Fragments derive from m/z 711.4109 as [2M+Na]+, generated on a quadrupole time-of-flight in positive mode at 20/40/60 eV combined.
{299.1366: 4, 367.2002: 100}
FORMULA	C20H28N2O3
PRECURSOR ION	C40H56N4NaO6+
SMILES	CC1CC1C(=O)NCCC(=O)NCc1ccccc1OC1CCCC1
NAME	N-{[2-(cyclopentyloxy)phenyl]methyl}-3-[(2-methylcyclopropyl)formamido]propanamide
